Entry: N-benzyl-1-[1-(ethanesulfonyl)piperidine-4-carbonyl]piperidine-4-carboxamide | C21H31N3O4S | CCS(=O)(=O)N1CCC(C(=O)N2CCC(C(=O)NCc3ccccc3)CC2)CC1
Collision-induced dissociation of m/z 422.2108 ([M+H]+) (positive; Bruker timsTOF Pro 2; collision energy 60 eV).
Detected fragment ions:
82.0659 17 C5H8N+
83.0735 3 C5H9N+
84.0815 100 C5H10N+
91.0549 34 C7H7+
94.0660 8 C6H8N+
112.0764 70 C6H10NO+
112.1123 6 C7H14N+
122.0275 27 C3H8NO2S+
176.0754 12 C7H14NO2S+
Ion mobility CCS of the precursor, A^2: 197.6
